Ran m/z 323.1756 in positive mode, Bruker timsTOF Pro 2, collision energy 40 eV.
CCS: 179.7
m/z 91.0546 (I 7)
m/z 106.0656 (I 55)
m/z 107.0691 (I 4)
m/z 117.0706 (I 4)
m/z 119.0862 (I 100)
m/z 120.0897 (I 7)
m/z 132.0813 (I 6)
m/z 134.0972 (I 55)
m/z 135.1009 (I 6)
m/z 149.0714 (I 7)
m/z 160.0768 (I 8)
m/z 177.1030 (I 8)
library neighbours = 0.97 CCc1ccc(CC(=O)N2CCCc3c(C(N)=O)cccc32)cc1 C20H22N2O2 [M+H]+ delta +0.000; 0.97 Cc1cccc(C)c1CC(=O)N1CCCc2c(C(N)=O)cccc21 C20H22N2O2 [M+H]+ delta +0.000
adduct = [M+H]+
candidate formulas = C20H22N2O2 (+0.6 ppm), C17H26ClF3 (+2.5 ppm), C12H26N4O4S (+2.6 ppm), C19H27ClO2 (-5.1 ppm), C12H23FN4O5 (+9.5 ppm); 29 CHNOPSFCl formulas within 10 ppm
formula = C20H22N2O2
fragments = 177.1030 C10H13N2O+; 160.0768 C10H10NO+; 149.0714 C8H9N2O+; 134.0972 C9H12N+; 132.0813 C9H10N+; 119.0862 C9H11+; 106.0656 C7H8N+; 91.0546 C7H7+
smiles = Cc1ccc(C)c(CC(=O)N2CCCc3c(C(N)=O)cccc32)c1
